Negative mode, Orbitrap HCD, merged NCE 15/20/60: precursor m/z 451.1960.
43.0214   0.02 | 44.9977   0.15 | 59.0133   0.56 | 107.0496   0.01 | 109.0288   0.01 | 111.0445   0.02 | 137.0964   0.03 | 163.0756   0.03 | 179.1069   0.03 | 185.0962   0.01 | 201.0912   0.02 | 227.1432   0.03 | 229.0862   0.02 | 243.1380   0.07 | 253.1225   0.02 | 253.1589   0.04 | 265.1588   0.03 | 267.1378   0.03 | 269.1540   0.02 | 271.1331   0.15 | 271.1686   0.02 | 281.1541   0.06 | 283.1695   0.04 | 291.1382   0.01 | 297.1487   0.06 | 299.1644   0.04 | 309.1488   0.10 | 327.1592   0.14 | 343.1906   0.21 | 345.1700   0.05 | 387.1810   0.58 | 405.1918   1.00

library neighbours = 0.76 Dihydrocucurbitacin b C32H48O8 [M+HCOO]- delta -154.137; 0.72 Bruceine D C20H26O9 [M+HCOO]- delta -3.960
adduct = [M+HCOO]-
formula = C22H30O7
precursor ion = C23H31O9-
fragments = 405.1918 C22H29O7-; 387.1810 C22H27O6-; 343.1906 C21H27O4-; 327.1592 C20H23O4-; 309.1488 C20H21O3-; 271.1331 C17H19O3-; 59.0133 C2H3O2-; 44.9977 CHO2-
neutral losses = CH2O2 (formic acid from the adduct) to 405.1918
class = Lipids and lipid-like molecules / Prenol lipids
np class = Terpenoids / Diterpenoids
name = Lasiokaurin
smiles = C=C1C(=O)C23C(O)C1CCC2C12COC3(O)C(O)C1C(C)(C)CCC2OC(C)=O
reported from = Isodon longitubus, Isodon rugosus, among others
